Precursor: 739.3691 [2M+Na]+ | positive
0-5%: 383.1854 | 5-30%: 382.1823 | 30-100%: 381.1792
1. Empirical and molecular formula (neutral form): C20H26N2O4
2. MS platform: Bruker timsTOF Pro 2
3. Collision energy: 40 eV
4. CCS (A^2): 268.0
